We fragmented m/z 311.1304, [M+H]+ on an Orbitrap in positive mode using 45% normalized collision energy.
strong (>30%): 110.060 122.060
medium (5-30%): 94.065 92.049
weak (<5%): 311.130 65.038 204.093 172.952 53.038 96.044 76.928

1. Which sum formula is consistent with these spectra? C17H15FN4O
2. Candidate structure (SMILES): n1cccc(CNc2ncnc(-c3ccccc3)c2F)c1OC
